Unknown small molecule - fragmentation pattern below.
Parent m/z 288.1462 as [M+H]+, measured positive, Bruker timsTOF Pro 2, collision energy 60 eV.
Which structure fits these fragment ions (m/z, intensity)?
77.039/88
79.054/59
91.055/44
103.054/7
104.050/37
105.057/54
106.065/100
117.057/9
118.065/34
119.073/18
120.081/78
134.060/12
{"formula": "C14H17N5O2", "groups": "amide, aniline nitrogen, benzene ring, pyrazole", "smiles": "CN(C)c1cccc(C(=O)Nc2cnn(CC(N)=O)c2)c1"}
